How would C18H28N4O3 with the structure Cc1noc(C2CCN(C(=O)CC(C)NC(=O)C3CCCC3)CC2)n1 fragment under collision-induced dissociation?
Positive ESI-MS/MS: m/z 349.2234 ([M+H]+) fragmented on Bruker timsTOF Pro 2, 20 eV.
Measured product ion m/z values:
**+++ [above 30% of base peak]** 168.1138 [C8H14N3O+]	182.1187 [C10H16NO2+]
**++ [5-30%]** 140.1079 [C8H14NO+]	236.1407 [C12H18N3O2+]	253.1670 [C12H21N4O2+]	349.2247 [C18H29N4O3+]
**+ [below 5%]** 86.0605 [C4H8NO+]
CCS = 192.1
